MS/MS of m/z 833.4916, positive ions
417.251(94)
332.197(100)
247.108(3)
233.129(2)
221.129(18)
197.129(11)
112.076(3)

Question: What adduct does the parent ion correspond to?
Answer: [2M+H]+
Question: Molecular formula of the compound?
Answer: C22H32N4O4
Question: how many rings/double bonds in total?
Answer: 9
Question: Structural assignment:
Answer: C1CCN(C(=O)COc2cccc(NC(=O)C3CCCN(C(=O)NC(C)C)C3)c2)C1
Question: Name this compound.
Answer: N3-{3-[2-oxo-2-(pyrrolidin-1-yl)ethoxy]phenyl}-N1-(propan-2-yl)piperidine-1,3-dicarboxamide
Question: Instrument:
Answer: Bruker timsTOF Pro 2
Question: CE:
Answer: stepped 20/40/60 eV
Question: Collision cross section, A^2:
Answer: 286.4
